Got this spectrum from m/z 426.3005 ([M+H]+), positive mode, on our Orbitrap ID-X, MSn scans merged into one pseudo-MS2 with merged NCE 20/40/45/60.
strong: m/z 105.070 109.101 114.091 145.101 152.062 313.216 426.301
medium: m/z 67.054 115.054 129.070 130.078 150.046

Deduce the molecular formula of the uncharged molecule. C27H39NO3
Enter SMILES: CC1=C2C(=O)C3C(CC=C4CC(O)CCC43C)C2CCC12OC1CC(C)CNC1C2C
Record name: Jervine
